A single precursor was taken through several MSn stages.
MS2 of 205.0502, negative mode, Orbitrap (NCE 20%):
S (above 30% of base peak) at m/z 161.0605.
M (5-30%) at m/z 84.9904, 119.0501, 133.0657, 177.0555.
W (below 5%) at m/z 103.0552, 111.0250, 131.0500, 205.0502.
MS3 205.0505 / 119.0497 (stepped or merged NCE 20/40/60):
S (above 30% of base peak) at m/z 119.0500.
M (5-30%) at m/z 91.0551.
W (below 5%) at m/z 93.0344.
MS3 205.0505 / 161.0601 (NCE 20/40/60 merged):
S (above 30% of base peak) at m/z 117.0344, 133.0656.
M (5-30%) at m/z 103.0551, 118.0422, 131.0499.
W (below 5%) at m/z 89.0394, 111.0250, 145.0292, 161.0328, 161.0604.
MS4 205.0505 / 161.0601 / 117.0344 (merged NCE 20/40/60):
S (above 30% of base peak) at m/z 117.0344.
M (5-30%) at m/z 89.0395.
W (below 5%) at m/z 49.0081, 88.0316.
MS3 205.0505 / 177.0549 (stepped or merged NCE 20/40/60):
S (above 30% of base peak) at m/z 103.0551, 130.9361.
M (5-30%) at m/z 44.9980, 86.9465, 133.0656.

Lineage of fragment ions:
C11H9O4-, minus C3H2O3 gives C8H7O-
C11H9O4-, minus CO2 gives C10H9O2-, minus C2H4O gives C8H5O-
C11H9O4-, minus CO gives C10H9O3-
{"adduct": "[M-H]-", "formula": "C11H10O4", "smiles": "COc1cccc2c(C)c(C(=O)O)oc12"}
